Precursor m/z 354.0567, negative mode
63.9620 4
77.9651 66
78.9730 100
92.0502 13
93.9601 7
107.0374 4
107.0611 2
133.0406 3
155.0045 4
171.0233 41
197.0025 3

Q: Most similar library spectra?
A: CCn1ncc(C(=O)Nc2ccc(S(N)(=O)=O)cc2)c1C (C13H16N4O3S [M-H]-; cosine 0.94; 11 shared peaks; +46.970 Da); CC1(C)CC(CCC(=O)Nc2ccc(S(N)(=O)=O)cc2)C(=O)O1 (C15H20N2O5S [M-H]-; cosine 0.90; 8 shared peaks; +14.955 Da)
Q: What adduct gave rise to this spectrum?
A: [M+HCOO]-
Q: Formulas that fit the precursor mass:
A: C11H6F3N7O (-0.3 ppm), C13H12FN3O3S (+0.5 ppm), C12H14ClF2NO4 (+1.8 ppm), C9H15ClF3NO5 (-1.9 ppm); 34 CHNOPSFCl formulas within 5 ppm
Q: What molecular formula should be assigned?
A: C13H12FN3O3S
Q: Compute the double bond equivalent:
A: 9
Q: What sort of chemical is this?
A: Benzenesulfonamides
Q: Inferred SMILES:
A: NS(=O)(=O)c1ccc(NC(=O)Nc2ccc(F)cc2)cc1
Q: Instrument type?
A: Orbitrap ID-X
Q: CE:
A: 60% (normalized)
